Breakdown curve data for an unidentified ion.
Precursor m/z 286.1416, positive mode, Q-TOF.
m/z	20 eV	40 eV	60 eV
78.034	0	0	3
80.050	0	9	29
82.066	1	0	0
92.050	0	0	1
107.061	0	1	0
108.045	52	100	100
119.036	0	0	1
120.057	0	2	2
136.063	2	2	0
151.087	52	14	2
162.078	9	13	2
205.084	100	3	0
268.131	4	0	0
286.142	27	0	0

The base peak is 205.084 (C8H9N6O+) when the collision energy is low and 108.045 (C6H6NO+) when it is high.
1. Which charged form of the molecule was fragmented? [M+H]+
2. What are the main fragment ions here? 205.084 C8H9N6O+, 162.078 C7H8N5+, 151.087 C8H11N2O+, 108.045 C6H6NO+, 80.050 C5H6N+
3. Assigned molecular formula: C13H15N7O
4. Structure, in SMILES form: Cn1cccc1C(=O)NCCNc1ncc2[nH]ncc2n1
